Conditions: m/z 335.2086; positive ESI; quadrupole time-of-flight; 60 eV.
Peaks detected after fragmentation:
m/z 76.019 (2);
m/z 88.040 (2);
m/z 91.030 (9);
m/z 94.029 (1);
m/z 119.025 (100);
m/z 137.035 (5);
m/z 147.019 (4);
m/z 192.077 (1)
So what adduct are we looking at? [M+H]+. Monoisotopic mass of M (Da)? 334.2005. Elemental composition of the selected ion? C17H27N4O3+. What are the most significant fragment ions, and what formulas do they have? 147.019 C7H3N2O2+; 119.025 C6H3N2O+; 91.030 C5H3N2+. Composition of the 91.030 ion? C5H3N2+. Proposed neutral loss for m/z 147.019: C10H24N2O. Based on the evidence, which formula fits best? C17H26N4O3. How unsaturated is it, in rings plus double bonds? 7. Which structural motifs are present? amide; urea; pyridine; morpholine. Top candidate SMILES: CC(C)CC1COCCN1C(=O)Nc1ccnc(C(=O)N(C)C)c1.
